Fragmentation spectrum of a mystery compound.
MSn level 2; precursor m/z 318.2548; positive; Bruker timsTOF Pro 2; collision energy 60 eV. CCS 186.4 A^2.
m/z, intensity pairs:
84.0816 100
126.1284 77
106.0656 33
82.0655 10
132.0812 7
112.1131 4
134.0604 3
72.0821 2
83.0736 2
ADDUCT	[M+H]+
FORMULA	C19H31N3O
SMILES	C(C(=O)NC(C)C)c1ccc(NC2CCN(C(C)C)CC2)cc1
NAME	N-(propan-2-yl)-2-(4-{[1-(propan-2-yl)piperidin-4-yl]amino}phenyl)acetamide
